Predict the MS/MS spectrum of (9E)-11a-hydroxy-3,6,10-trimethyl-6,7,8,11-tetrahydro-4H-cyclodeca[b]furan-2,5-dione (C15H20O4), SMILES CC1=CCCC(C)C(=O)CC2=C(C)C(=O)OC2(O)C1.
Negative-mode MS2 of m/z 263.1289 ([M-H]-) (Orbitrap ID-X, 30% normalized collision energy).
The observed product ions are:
109.066:0.07
125.024:0.29
137.097:0.29
191.144:1.00
201.128:0.39
219.138:0.32
245.117:0.17
263.128:0.21
